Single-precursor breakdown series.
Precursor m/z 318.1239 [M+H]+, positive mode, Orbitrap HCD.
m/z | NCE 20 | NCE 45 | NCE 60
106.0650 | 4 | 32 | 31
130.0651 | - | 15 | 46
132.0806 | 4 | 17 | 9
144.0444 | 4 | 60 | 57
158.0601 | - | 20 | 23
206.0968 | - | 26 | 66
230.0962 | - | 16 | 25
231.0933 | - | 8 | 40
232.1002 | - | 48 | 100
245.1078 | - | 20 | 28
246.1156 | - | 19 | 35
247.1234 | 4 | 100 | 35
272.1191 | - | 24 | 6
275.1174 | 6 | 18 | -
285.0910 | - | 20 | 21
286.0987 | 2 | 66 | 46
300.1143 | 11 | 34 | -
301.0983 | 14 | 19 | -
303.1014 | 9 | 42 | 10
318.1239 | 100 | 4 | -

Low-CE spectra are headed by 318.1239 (C19H16N3O2+); high-CE spectra are headed by 232.1002 (C16H12N2+).
- Give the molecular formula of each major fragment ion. 303.1014 C18H13N3O2+, 301.0983 C19H13N2O2+, 300.1143 C19H14N3O+, 286.0987 C18H12N3O+, 285.0910 C18H11N3O+, 275.1174 C18H15N2O+, 272.1191 C18H14N3+, 247.1234 C17H15N2+
- Candidate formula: C19H15N3O2
- How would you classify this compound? Indoles and derivatives / N-alkylindoles
- Molecular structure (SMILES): Cn1cc(C2=C(c3cccc(N)c3)C(=O)NC2=O)c2ccccc21
- Compound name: CP21R7
